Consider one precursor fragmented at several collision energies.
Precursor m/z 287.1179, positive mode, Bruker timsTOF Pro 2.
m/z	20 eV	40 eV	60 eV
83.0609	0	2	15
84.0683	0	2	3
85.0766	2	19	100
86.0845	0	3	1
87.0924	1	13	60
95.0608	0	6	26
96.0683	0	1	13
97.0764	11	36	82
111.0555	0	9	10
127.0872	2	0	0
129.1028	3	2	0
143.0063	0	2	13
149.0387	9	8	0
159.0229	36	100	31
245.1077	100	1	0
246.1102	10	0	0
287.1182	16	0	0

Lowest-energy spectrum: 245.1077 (C9H17N4O2S+) on top. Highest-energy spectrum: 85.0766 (C4H9N2+) on top.
Ionization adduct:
[M+H]+
Peak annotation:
245.1077 C9H17N4O2S+; 159.0229 C5H7N2O2S+; 143.0063 C5H5NO2S+; 111.0555 C5H7N2O+; 97.0764 C5H9N2+; 96.0683 C5H8N2+; 95.0608 C5H7N2+; 87.0924 C4H11N2+
Which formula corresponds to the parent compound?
C11H18N4O3S
Putative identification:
1-{4-[(3,5-dimethyl-1H-pyrazol-4-yl)sulfonyl]piperazin-1-yl}ethan-1-one
Proposed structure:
CC(=O)N1CCN(S(=O)(=O)c2c(C)n[nH]c2C)CC1
